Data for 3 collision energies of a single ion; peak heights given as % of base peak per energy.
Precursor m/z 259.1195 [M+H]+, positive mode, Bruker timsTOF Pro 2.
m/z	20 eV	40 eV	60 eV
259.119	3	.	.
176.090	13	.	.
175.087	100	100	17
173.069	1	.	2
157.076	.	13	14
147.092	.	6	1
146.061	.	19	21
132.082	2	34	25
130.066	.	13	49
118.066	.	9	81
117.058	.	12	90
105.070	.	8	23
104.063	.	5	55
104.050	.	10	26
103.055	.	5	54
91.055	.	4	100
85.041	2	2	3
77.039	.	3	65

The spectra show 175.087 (C10H11N2O+) as the strongest signal at low energy, with 91.055 (C7H7+) taking its place at high energy.
Interpreted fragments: 175.087 C10H11N2O+, 157.076 C10H9N2+, 146.061 C9H8NO+, 132.082 C9H10N+, 130.066 C9H8N+, 118.066 C8H8N+, 117.058 C8H7N+, 105.070 C8H9+. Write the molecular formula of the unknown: C13H14N4O2. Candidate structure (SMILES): Cc1noc(CNc2ccc3c(c2)C(=O)NCC3)n1.
